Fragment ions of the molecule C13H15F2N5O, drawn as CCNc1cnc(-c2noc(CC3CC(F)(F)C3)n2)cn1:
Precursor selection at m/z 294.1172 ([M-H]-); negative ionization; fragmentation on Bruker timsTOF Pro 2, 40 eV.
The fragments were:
x=146.0469 y=100 "C6H4N5-"
x=161.0704 y=5
x=173.0542 y=7 "C7H7F2N2O-"
Ion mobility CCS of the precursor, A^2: 174.2
